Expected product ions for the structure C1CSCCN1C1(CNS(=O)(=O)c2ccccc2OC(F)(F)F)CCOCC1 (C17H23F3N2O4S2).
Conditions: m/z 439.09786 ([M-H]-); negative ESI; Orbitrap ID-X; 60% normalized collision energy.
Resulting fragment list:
[84.98998,1000] <CF3O-> / [224.98268,90] / [64.96962,52] <HO2S-> / [239.99373,26] / [63.96181,24] <O2S-> / [379.09351,20] <C15H18F3N2O4S->
